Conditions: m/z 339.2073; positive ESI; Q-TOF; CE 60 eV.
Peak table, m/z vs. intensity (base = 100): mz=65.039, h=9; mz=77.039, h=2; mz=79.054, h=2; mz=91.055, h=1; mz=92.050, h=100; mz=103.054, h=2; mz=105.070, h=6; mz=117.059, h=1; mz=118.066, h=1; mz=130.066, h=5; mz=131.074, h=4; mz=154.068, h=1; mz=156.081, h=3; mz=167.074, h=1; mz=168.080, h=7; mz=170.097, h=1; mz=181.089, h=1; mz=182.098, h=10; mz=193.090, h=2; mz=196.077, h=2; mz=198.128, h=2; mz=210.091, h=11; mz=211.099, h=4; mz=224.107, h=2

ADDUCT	[M+H]+
FORMULA	C21H26N2O2
SMILES	Cc1cc(CN2CC3C(CO)C3C2)cc(C)c1OCc1ccccn1
